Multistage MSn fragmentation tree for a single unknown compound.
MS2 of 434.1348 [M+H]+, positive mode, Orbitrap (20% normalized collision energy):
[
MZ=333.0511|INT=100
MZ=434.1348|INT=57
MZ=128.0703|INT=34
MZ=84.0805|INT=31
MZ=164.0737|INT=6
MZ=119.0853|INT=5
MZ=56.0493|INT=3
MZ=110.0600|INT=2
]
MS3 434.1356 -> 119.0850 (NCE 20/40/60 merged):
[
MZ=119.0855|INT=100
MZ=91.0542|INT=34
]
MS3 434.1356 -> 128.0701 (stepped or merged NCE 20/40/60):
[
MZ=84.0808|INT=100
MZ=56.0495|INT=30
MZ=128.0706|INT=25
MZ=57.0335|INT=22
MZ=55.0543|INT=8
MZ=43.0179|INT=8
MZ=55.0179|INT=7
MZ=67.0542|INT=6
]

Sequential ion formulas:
C18H23F3N3O4S+ -(C12H13F3N2O2S)-> C6H10NO2+
- Formula: C18H22F3N3O4S
- Candidate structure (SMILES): CCn1c(=O)c2c(C)c(C(=O)N3CCC(O)CC3)sc2n(CCC(F)(F)F)c1=O
